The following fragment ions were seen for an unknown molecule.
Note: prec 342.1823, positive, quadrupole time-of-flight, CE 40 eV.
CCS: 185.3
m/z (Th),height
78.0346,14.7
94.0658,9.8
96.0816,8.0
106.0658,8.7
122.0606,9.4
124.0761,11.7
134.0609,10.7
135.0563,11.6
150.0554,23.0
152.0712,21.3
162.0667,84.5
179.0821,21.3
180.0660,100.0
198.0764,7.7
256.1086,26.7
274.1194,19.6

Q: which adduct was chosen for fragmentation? [M+H]+. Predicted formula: C19H23N3O3. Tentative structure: O=C(c1coc(C2CCOCC2)n1)N(c1ccccn1)C1CCCC1. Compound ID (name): N-cyclopentyl-2-(oxan-4-yl)-N-(pyridin-2-yl)-1,3-oxazole-4-carboxamide.
